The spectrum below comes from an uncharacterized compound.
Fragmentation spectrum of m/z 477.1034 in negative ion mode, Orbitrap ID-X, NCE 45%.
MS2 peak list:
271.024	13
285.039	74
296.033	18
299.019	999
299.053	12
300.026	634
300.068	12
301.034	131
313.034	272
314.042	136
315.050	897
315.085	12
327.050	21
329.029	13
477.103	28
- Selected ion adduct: [M-H]-
- Chemical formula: C22H22O12
- Structural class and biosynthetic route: Shikimates and Phenylpropanoids > Flavonoids
- Please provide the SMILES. COc1c(OC2OC(CO)C(O)C(O)C2O)cc2oc(-c3ccc(O)c(O)c3)cc(=O)c2c1O
- Can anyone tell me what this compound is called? Nepitrin
